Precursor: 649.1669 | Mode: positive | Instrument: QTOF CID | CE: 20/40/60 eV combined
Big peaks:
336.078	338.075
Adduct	[2M+Na]+
Formula	C15H17ClFNO3
